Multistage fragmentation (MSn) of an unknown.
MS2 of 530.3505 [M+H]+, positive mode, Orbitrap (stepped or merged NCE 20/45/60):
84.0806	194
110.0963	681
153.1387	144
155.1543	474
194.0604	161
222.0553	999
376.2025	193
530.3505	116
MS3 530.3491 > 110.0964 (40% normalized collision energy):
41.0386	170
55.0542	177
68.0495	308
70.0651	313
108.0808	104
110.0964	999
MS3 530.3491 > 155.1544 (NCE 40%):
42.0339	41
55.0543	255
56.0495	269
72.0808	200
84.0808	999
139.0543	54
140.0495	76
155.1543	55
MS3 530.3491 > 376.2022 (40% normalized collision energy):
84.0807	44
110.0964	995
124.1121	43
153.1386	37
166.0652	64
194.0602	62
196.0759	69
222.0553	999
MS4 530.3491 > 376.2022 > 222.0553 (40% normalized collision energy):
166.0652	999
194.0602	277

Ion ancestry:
C32H44N5O2+ -(C25H32N4O2)-> C7H12N+
C32H44N5O2+ -(C23H25N3O2)-> C9H19N2+
C32H44N5O2+ -(C9H18N2)-> C23H26N3O2+ -(C9H18N2)-> C14H8NO2+
Question: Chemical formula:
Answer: C32H43N5O2
Question: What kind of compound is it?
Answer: Benzenoids > Benzene and substituted derivatives > Benzoyl derivatives
Question: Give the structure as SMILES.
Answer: C1CCCN1C1CCN(C(=O)c2ccc(C(=O)N3CCC(N4CCCC4)CC3)c(Nc3ccccc3)c2)CC1
